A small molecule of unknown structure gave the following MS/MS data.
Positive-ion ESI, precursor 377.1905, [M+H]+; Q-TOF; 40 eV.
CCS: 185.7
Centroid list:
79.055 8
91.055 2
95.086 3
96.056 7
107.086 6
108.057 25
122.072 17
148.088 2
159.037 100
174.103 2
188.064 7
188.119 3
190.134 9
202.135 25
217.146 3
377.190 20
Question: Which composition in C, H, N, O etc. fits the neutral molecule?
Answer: C18H22F2N6O
Question: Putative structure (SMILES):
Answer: Cn1nc(C(=O)N2CCC3(CCCN(c4ncccn4)C3)C2)cc1C(F)F
